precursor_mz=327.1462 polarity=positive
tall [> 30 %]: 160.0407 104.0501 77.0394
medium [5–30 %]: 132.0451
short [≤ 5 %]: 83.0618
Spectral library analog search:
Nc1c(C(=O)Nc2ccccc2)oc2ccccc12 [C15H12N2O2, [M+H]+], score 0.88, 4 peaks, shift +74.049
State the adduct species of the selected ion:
[M+H]+
Chemical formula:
C17H18N4O3
Precursor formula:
C17H19N4O3+
Report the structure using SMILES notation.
Cc1cnn(C2C(O)CC2NC(=O)c2ccc3nc(C)oc3c2)c1
Which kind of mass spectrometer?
Bruker timsTOF Pro 2
CE:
60 eV
Collision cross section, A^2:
181.2
